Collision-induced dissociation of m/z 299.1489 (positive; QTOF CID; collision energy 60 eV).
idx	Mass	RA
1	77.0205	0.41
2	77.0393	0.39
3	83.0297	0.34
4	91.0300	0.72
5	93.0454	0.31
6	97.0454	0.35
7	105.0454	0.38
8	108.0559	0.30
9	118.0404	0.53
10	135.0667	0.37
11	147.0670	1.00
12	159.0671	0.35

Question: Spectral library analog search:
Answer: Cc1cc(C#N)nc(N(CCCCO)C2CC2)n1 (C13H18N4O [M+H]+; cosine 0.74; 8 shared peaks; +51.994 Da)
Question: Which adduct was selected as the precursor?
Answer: [M+H]+
Question: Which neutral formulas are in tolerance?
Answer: C16H26OS2 (-3.0 ppm), C14H17F3N4 (+3.7 ppm), C13H21F3O4 (+8.1 ppm), C11H18N6O4 (+9.0 ppm); 28 CHNOPSFCl formulas within 10 ppm
Question: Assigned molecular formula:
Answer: C14H17F3N4
Question: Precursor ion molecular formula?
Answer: C14H18F3N4+
Question: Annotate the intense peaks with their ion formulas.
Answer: 159.0671 C8H7N4+; 147.0670 C7H7N4+; 135.0667 C6H7N4+; 118.0404 C6H4N3+; 105.0454 C6H5N2+; 97.0454 C6H6F+; 91.0300 C5H3N2+; 77.0205 C3H3F2+
Question: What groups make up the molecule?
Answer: nitrile; piperidine; pyrimidine; trifluoromethyl
Question: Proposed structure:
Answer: Cc1cc(C#N)nc(N2CCC(C(F)(F)F)C(C)(C)C2)n1
